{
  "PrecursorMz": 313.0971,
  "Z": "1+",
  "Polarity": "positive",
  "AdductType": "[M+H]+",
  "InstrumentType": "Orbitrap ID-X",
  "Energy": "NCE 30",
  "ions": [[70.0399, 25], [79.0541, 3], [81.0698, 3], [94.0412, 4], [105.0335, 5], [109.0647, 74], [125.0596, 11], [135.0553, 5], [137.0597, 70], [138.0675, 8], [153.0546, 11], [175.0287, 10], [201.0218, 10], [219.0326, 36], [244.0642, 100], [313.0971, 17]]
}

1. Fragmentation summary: 244.0642 C10H14NO4S+; 219.0326 C9H7N4OS+; 137.0597 C8H9O2+; 109.0647 C7H9O+; 70.0399 C2H4N3+
2. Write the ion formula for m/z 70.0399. C2H4N3+
3. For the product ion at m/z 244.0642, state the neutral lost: C2H3N3
4. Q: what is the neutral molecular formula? C12H16N4O4S
5. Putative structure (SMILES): COc1ccc(S(=O)(=O)NCCn2cncn2)cc1OC
